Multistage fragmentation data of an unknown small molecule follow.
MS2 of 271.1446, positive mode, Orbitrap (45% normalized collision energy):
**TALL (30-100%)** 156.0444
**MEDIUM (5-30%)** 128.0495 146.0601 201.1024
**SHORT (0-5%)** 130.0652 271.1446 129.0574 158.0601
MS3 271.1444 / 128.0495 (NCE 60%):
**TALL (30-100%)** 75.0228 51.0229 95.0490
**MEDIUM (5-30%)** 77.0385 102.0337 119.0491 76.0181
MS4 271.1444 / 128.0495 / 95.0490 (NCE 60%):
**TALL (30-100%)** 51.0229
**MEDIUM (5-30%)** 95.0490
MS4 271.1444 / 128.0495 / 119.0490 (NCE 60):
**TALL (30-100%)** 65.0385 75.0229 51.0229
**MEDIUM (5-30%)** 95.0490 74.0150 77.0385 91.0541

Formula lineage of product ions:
C16H19N2O2+, minus C7H13NO2 gives C9H6N+
{"adduct": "[M+H]+", "formula": "C16H18N2O2", "smiles": "CCN(C(=O)c1ccc2cccnc2c1)C1CCOC1"}
